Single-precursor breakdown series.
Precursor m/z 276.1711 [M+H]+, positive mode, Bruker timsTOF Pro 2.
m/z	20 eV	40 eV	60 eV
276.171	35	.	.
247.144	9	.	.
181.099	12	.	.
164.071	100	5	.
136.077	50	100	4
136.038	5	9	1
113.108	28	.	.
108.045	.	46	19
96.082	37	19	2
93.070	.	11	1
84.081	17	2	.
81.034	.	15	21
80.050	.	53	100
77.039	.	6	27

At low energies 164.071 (C9H10NO2+) dominates the spectrum; 80.050 (C5H6N+) does so at high energies.
Q: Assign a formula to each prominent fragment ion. 181.099 C9H13N2O2+, 164.071 C9H10NO2+, 136.077 C8H10NO+, 113.108 C6H13N2+, 108.045 C6H6NO+, 96.082 C6H10N+, 84.081 C5H10N+, 81.034 C5H5O+. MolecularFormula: C15H21N3O2. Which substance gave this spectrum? N-{1-aminospiro[2.3]hexan-5-yl}-2-(6-ethoxypyridin-2-yl)acetamide. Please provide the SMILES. CCOc1cccc(CC(=O)NC2CC3(C2)CC3N)n1.
